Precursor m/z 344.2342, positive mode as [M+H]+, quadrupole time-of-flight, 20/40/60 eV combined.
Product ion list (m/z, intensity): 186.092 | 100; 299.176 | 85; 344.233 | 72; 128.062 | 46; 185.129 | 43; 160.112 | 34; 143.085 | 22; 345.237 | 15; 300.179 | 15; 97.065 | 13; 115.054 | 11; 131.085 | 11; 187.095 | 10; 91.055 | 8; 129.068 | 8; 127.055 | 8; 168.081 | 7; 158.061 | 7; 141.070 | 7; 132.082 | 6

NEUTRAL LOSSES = C2H7N (dimethylamine or ethylamine) to 299.176
FORMULA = C20H29N3O2
SMILES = CN(C)C1(CNC(=O)N2CCC=C(c3ccccc3)C2)CCOCC1
